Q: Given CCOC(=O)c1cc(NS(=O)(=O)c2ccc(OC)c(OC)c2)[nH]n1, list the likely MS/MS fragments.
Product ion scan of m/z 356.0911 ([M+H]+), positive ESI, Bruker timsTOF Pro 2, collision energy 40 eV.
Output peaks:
109.027 20
123.044 15
137.060 42
138.068 80
153.055 14
155.086 17
185.027 100
310.050 18
CCS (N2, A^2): 187.6
